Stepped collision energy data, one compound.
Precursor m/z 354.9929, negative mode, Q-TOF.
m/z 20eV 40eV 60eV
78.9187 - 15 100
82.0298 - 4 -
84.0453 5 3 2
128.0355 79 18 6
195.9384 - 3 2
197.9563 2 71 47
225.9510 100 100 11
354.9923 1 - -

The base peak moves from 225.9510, C8H5BrNO2-, at the lowest energy to 78.9187, Br-, at the highest.
{"adduct": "[M-H]-", "fragments": "225.9510 C8H5BrNO2-, 197.9563 C7H5BrNO-, 128.0355 C5H6NO3-, 78.9187 Br-", "formula": "C13H13BrN2O5", "smiles": "O=C(O)CNC(=O)CCN1C(=O)COc2cc(Br)ccc21"}
